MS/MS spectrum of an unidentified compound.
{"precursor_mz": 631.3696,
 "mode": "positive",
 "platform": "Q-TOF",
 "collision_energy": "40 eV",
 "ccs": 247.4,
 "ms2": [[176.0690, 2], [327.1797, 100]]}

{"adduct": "[2M+Na]+", "formula": "C16H24N4O2", "smiles": "CCC(C(=O)N(C)c1cccnc1N(C)C)N1CCCC1=O", "name": "N-[2-(dimethylamino)pyridin-3-yl]-N-methyl-2-(2-oxopyrrolidin-1-yl)butanamide"}
